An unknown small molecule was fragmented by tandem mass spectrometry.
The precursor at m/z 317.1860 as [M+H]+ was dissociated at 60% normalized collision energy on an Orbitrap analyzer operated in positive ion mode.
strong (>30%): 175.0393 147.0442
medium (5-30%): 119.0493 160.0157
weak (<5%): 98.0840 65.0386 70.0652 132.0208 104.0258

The [M+H]+ assignment implies a neutral mass of 317.1860 - 1.0073 = 316.1787 Da.
14 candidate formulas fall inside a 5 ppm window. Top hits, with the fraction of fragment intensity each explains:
C18H24N2O3 +0.1 ppm, 100%
C16H26F2N2S +0.8 ppm, 66%
C10H26ClFN6O2 -0.8 ppm, 63%
Anyone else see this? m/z 147.0442 fits C9H7O2+ from C18H24N2O3 but nothing from C16H26F2N2S.
Best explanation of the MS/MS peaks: C18H24N2O3 (+0.1 ppm, RDBE 8).
What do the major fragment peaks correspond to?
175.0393 C10H7O3+, loss of C8H18N2
160.0157 C9H4O3+, loss of C9H21N2
147.0442 C9H7O2+, loss of C9H18N2O
119.0493 C8H7O+, loss of C10H18N2O2
Fragments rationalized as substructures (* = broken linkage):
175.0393 *C(=O)c1coc2ccc(OC)cc12
160.0157 *Oc1ccc2occ(C(*)=O)c2c1
147.0442 *c1coc2ccc(OC)cc12
119.0493 *c1ccc2occ(*)c2c1
Match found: C18H24N2O3 / COc1ccc2occ(C(=O)N3CCN(C)CC3C(C)C)c2c1
